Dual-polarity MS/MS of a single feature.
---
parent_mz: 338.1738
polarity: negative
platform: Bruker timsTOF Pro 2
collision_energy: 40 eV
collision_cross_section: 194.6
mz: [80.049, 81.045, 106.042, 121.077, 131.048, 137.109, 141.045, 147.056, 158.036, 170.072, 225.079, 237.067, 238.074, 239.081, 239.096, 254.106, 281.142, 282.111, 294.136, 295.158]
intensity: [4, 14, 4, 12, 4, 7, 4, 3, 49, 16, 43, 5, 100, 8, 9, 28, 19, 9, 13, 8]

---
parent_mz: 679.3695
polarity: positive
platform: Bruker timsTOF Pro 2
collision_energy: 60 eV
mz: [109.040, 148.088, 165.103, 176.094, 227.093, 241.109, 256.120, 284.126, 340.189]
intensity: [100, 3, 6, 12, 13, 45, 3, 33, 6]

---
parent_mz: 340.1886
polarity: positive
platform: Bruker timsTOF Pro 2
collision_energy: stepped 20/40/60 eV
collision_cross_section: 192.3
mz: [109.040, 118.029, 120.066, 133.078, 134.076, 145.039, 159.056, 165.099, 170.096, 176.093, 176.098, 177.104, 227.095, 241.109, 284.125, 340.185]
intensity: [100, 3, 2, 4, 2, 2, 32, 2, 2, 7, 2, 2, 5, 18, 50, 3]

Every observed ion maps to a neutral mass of 339.1811 from 338.1738 as [M-H]-, 339.1811 from 679.3695 as [2M+H]+, 339.1813 from 340.1886 as [M+H]+.
Question: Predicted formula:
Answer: C17H21N7O
Question: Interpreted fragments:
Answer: from the [M-H]- precursor, 282.111 C13H12N7O-, 170.072 C10H8N3-, 137.109 C8H13N2-, 121.077 C7H9N2-, 81.045 C4H5N2-
Question: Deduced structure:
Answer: Cc1cc(C(=O)Nc2cccc(-c3nnnn3C)c2)nn1C(C)(C)C
